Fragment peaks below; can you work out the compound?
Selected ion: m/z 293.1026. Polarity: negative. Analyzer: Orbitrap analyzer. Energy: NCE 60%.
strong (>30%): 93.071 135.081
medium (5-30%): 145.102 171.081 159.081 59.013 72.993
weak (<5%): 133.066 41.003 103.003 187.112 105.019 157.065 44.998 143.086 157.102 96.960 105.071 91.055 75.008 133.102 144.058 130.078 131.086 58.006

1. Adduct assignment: [M-H]-
2. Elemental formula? C15H18O6
3. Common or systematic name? Pentalenolactone O
4. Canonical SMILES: CC1=CC23C(COC(=O)C2(O)CO)C(C(=O)O)=CC3C1C
